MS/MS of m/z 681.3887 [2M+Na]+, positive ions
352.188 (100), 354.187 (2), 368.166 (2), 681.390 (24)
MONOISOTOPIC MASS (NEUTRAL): 329.1991. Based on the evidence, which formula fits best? C20H27NO3. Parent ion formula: C40H54N2NaO6+. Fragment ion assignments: 352.188 C20H27NNaO3+. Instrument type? Bruker timsTOF Pro 2. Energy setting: 20 eV. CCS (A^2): 273.4.
